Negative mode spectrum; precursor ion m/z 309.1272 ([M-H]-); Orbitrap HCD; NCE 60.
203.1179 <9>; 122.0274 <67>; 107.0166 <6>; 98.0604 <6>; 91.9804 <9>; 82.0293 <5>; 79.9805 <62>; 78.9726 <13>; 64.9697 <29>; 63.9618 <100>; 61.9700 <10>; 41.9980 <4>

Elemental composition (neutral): C15H22N2O3S
What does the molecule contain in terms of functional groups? lactam, sulfonamide, benzene ring
Translate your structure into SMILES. CCCS(=O)(=O)NCC1CC(=O)N(Cc2ccccc2)C1
